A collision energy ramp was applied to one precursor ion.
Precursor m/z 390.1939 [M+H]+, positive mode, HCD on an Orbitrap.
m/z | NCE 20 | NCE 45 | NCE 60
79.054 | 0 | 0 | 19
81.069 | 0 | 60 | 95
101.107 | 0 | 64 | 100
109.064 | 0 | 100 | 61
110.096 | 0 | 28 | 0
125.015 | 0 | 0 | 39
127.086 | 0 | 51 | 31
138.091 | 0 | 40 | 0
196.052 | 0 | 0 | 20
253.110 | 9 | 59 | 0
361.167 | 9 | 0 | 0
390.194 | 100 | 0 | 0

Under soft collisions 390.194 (C21H29ClN3O2+) leads; under hard collisions 101.107 (C5H13N2+) leads.
Q: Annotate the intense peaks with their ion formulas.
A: 253.110 C13H18ClN2O+; 196.052 C10H11ClNO+; 138.091 C8H12NO+; 127.086 C6H11N2O+; 125.015 C7H6Cl+; 110.096 C7H12N+; 109.064 C7H9O+; 101.107 C5H13N2+
Q: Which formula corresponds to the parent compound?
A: C21H28ClN3O2
Q: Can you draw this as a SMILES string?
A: CC1CN(C(=O)C2CC23CCNCC3)CCN1C(=O)Cc1cccc(Cl)c1
